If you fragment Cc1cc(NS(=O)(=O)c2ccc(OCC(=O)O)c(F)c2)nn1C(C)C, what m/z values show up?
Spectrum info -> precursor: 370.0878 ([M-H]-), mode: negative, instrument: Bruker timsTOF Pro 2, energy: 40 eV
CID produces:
strong (>30%): 110.018 111.025 126.012 173.979 312.084
medium (5-30%): 120.022
weak (<5%): 201.058 205.066
